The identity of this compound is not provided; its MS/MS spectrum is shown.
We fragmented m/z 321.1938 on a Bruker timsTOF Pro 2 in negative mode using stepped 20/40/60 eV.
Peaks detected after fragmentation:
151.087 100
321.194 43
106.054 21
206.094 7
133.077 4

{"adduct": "[M-H]-", "formula": "C16H26N4O3", "smiles": "c1(C2OCCCC2CNC(=O)N2CCCC(O)C2C)cn[nH]c1"}
